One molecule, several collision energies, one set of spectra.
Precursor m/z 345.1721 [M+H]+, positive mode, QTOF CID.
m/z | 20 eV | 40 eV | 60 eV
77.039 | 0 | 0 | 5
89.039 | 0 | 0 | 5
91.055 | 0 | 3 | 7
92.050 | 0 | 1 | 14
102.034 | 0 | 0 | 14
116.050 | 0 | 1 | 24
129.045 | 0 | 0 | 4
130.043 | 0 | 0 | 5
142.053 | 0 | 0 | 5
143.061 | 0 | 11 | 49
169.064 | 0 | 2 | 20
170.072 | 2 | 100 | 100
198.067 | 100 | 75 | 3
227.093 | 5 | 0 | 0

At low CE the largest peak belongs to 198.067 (C11H8N3O+); by high CE, 170.072 (C10H8N3+) is largest.
Q: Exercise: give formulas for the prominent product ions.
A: 198.067 C11H8N3O+, 170.072 C10H8N3+, 116.050 C8H6N+, 102.034 C7H4N+, 92.050 C6H6N+
Q: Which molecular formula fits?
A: C21H20N4O
Q: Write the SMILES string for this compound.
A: CC1CN(C(=O)c2cccc(Nc3cnccn3)c2)C1c1ccccc1
Q: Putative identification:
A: N-[3-(3-methyl-2-phenylazetidine-1-carbonyl)phenyl]pyrazin-2-amine
